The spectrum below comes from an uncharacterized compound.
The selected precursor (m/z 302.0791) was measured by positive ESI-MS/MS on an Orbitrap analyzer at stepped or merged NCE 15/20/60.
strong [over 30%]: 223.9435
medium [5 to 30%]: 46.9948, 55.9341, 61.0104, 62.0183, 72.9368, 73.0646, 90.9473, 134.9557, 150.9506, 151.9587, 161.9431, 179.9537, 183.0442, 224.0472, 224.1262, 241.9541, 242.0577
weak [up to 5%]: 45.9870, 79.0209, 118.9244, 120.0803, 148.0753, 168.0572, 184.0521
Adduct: [M+H]+
Neutral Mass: 301.0717
Fragments: 242.0577 C11H13ClNO3+; 224.0472 C11H11ClNO2+; 184.0521 C9H11ClNO+; 168.0572 C9H11ClN+; 73.0646 C4H9O+
Neutral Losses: C2H4O2 (acetic acid) to 242.0577
Formula: C13H16ClNO5
Smiles: COC(C)(C)C(=O)Nc1ccc(OCC(=O)O)c(Cl)c1
